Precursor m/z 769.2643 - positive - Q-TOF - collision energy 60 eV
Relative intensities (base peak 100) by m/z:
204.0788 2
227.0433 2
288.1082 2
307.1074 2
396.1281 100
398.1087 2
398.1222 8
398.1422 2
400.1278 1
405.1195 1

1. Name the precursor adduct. [2M+Na]+
2. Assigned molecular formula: C17H27NO4S2
3. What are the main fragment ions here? 396.1281 C17H27NNaO4S2+
4. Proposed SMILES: CC1(C)CN(S(=O)(=O)c2ccc(C(C)(C)C)s2)CC2(CCOC2)O1
